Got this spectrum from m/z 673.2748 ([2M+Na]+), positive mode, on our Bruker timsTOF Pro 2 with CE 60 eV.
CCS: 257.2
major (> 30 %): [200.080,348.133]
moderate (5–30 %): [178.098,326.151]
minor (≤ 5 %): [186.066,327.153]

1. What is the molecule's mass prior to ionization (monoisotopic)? 325.1426
2. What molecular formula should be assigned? C18H19N3O3
3. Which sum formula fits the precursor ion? C36H38N6NaO6+
4. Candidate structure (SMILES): COc1cccc(CC(=O)Nc2ncccc2OCCCC#N)c1
